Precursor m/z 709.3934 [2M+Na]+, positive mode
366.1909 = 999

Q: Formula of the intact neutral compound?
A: C18H25N5O2
Q: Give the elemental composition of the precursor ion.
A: C36H50N10NaO4+
Q: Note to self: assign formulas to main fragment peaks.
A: 366.1909 C18H25N5NaO2+
Q: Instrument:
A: Bruker timsTOF Pro 2
Q: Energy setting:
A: 60 eV
Q: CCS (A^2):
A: 269.1
